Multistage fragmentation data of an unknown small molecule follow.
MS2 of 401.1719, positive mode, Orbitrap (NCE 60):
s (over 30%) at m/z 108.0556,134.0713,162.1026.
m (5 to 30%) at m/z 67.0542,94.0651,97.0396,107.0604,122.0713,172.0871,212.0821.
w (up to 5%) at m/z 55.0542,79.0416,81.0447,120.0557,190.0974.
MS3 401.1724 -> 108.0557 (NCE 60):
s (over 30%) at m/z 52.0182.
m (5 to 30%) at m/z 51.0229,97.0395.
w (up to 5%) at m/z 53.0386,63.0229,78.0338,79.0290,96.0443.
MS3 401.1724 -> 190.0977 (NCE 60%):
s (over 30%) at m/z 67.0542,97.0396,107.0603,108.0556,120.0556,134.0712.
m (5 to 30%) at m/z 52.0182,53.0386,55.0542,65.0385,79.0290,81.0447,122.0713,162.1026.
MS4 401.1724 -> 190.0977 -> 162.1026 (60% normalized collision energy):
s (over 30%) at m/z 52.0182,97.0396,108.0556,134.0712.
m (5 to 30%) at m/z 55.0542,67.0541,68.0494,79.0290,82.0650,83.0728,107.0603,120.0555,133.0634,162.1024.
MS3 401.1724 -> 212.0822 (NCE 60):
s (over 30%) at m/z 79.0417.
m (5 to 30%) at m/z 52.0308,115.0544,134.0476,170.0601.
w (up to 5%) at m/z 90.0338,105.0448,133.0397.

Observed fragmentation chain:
C22H21N6O2+ -(C17H15N3O2)-> C5H6N3+
C22H21N6O2+ -(C10H11N3O)-> C12H10N3O+
adduct: [M+H]+
formula: C22H20N6O2
smiles: c1cncc(Oc2ccc(-c3noc(C4CCCN(c5cnccn5)C4)n3)cc2)c1
